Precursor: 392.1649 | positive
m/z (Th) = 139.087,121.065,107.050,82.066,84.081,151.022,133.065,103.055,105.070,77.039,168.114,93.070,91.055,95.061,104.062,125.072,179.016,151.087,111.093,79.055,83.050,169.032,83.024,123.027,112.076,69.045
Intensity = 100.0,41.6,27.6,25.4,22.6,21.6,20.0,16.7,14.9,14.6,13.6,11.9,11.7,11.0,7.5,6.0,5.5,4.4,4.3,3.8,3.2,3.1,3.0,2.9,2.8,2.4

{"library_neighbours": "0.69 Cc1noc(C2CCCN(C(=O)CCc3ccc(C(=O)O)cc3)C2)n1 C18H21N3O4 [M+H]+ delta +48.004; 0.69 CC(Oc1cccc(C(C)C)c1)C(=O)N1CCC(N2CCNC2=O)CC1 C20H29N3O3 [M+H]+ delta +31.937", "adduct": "[M+H]+", "formula": "C19H25N3O4S", "fragments": "151.022 C8H7OS+, 139.087 C7H11N2O+, 133.065 C9H9O+, 121.065 C8H9O+, 107.050 C7H7O+, 103.055 C8H7+, 84.081 C5H10N+, 82.066 C5H8N+", "diagnostic_ions": "84.081 = tetrahydropyridinium (piperidine type), 77.039 = phenyl", "groups": "amide, sulfone, benzene ring, piperidine", "smiles": "CCS(=O)(=O)c1ccc(CCC(=O)N2CCCC(c3nc(C)no3)C2)cc1", "instrument": "Bruker timsTOF Pro 2", "collision_energy": "60 eV", "ccs": "183.6"}
